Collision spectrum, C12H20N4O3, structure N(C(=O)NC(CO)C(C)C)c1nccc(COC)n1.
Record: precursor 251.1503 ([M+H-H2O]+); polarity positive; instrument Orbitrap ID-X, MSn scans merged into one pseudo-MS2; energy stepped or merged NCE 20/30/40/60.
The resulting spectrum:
68.024 <0.06>
79.029 <0.12>
81.044 <0.06>
86.096 <0.16>
106.040 <0.23>
133.051 <0.22>
140.081 <0.07>
165.077 <0.36>
166.061 <0.10>
251.150 <1.00>
